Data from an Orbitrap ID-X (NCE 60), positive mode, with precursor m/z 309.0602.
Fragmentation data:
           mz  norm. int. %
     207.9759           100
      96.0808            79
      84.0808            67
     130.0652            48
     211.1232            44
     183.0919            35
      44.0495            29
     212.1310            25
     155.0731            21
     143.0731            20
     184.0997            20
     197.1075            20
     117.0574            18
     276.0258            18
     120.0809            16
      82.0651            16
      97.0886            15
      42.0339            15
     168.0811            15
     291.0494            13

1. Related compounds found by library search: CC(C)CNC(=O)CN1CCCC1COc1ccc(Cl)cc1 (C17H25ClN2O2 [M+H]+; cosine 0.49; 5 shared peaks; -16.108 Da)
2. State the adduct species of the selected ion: [M+H]+
3. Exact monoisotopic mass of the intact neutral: 308.0524
4. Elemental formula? C14H17BrN2O
5. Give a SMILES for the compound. CN1CCCC1C(O)c1c[nH]c2ccc(Br)cc12
